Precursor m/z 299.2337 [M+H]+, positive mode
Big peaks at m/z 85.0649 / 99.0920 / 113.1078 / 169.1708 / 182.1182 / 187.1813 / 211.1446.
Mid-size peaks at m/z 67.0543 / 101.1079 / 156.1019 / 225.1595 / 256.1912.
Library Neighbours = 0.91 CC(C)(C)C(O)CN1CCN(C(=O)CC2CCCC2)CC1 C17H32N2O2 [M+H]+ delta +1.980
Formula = C16H30N2O3
Precursor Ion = C16H31N2O3+
Smiles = O1CCC(C(=O)N2CCN(CC(O)C(C)(C)C)CC2)CC1
Instrument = Bruker timsTOF Pro 2
Collision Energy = 40 eV
Ccs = 182.3
